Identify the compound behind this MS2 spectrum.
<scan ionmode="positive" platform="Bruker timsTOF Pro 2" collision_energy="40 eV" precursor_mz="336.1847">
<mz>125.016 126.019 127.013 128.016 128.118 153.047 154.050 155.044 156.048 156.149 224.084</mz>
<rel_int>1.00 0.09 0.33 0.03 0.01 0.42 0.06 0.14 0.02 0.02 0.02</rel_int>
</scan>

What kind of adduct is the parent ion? [M+H]+
What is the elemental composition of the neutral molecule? C18H26ClN3O
Any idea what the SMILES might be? CC(C)(C(=O)N1CCN(C2CCNC2)CC1)c1ccccc1Cl
